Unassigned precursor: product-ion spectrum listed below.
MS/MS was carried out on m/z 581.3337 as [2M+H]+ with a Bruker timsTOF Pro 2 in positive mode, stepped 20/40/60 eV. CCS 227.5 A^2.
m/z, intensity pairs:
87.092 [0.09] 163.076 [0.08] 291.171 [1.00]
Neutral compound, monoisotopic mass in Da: 290.1630. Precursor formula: C32H45N4O6+. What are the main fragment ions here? 291.171 C16H23N2O3+; 163.076 C10H11O2+; 87.092 C4H11N2+. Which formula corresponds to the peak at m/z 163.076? C10H11O2+. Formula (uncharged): C16H22N2O3. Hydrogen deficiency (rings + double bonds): 7. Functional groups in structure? amide, primary amine, benzene ring, pyrrolidine. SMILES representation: NC1CCN(C(=O)CCc2ccc3c(c2)OCCCO3)C1. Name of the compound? 1-[(3R)-3-aminopyrrolidin-1-yl]-3-(3,4-dihydro-2H-1,5-benzodioxepin-7-yl)propan-1-one.
